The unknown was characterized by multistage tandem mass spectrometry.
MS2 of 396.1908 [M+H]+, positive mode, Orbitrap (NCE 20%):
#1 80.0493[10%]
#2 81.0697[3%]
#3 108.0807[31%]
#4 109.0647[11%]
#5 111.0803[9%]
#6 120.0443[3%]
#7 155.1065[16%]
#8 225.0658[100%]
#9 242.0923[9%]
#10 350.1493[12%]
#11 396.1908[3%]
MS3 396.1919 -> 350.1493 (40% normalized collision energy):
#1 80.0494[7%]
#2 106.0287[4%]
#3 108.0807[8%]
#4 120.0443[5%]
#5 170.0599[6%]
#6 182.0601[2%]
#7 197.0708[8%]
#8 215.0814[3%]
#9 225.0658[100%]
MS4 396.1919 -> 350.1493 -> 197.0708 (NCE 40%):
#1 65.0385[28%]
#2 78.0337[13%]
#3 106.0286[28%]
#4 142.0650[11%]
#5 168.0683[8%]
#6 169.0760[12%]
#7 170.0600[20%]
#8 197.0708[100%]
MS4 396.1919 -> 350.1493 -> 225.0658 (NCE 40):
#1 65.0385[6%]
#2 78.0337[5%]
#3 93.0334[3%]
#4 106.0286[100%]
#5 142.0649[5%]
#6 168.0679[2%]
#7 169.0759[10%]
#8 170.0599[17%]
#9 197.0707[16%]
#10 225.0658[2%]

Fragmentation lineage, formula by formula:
C22H26N3O4+ -(C2H6O)-> C20H20N3O3+ -(C8H11NO2)-> C12H9N2O+
C22H26N3O4+ -(C2H6O)-> C20H20N3O3+ -(C7H11NO)-> C13H9N2O2+
Question: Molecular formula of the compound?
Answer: C22H25N3O4
Question: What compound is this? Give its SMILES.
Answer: C1CCOC12C(NC(=O)c1cccc(NC(=O)c3cccnc3)c1)CC2OCC
